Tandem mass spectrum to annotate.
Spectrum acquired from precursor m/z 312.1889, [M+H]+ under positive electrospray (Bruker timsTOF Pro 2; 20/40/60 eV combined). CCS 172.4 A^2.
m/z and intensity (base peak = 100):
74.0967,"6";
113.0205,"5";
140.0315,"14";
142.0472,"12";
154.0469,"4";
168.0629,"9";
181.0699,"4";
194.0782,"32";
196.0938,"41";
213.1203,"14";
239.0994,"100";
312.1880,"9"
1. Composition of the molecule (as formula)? C16H23F2N3O
2. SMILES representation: CCC(C)NC(=O)NCC1CCN(c2ccc(F)c(F)c2)C1
